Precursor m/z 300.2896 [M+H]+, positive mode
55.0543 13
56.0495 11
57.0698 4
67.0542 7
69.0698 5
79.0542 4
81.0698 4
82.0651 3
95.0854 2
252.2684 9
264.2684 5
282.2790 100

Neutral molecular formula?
C18H37NO2
Peak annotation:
282.2790 C18H36NO+, 252.2684 C17H34N+, 67.0542 C5H7+, 56.0495 C3H6N+, 55.0543 C4H7+
Q: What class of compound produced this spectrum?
Organonitrogen compounds / Amines
Structure, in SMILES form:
CCCCCCCCCCCCCC=CC(O)C(N)CO
Name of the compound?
sphingosine
List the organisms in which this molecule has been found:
Homo sapiens
MS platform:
Orbitrap ID-X
Which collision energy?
merged NCE 15/20/60
